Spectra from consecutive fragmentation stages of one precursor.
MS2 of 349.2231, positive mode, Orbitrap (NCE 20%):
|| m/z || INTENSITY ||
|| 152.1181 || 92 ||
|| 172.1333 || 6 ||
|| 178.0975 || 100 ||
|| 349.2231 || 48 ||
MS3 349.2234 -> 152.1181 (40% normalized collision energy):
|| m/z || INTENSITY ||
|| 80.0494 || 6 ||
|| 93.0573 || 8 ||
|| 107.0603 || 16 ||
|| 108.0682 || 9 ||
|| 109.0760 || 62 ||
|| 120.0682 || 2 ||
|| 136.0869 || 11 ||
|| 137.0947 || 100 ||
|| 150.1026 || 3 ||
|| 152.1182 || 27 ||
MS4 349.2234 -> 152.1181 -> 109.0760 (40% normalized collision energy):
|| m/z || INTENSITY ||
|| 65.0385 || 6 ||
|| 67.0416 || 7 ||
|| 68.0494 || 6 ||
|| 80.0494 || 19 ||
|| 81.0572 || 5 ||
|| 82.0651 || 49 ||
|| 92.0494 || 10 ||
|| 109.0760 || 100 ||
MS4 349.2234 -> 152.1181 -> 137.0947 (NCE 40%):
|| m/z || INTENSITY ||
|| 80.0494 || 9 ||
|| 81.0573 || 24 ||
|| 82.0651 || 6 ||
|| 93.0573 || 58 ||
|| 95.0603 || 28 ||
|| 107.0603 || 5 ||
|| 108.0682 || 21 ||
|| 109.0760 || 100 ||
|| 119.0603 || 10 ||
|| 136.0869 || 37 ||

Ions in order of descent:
C18H29N4O3+ -(C10H15NO3)-> C8H14N3+ -(C2H5N)-> C6H9N2+
C18H29N4O3+ -(C10H15NO3)-> C8H14N3+ -(CH3)-> C7H11N3+
Adduct: [M+H]+
Formula: C18H28N4O3
Smiles: Cc1ccc(NC(=O)NC(C)C2CC(C(=O)O)C2(C)C)c(N(C)C)n1
